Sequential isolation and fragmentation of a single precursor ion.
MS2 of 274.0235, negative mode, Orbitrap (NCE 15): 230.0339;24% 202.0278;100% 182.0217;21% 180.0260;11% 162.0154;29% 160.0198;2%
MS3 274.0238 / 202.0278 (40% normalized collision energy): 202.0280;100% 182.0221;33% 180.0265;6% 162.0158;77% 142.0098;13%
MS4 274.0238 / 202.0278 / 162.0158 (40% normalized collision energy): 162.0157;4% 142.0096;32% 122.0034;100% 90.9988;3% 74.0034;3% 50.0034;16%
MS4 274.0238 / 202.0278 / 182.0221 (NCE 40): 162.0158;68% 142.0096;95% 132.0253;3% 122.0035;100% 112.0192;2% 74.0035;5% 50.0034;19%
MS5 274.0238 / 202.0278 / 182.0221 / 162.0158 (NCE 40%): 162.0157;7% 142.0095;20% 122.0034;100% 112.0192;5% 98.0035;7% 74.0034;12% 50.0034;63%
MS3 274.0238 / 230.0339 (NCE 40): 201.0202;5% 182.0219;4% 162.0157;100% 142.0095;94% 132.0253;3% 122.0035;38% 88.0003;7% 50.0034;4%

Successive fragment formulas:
C10H4F4N3O2-, minus CO2 gives C9H4F4N3-
The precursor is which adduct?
[M-H]-
Formula:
C10H5F4N3O2
Annotation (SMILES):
O=C(O)c1nnn(-c2ccc(F)cc2)c1C(F)(F)F
